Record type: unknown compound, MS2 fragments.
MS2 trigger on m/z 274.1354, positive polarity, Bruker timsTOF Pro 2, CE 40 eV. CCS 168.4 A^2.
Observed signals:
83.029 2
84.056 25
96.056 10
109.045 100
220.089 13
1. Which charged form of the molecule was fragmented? [M+H]+
2. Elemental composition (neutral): C15H16FN3O
3. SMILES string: O=C(Cc1ccccc1F)Nc1cnn(CC2CC2)c1
